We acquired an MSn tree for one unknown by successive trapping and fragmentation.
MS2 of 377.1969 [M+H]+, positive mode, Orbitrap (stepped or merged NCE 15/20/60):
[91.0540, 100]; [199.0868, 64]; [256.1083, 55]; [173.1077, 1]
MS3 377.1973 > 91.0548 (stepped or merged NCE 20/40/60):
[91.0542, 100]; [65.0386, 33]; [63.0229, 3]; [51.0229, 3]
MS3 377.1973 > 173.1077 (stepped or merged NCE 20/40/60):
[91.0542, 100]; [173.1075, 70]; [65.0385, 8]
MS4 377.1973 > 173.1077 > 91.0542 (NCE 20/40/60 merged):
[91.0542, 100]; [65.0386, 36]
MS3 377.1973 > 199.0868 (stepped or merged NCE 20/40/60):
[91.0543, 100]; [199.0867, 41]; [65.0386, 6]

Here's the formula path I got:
C22H25N4O2+ -(C15H18N4O2)-> C7H7+
C22H25N4O2+ -(C11H12N2O2)-> C11H13N2+ -(C4H6N2)-> C7H7+
C22H25N4O2+ -(C10H14N2O)-> C12H11N2O+
1. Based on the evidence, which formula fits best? C22H24N4O2
2. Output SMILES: Cc1cccc(C)c1NC(=O)CNC(=O)c1cnn(Cc2ccccc2)c1C
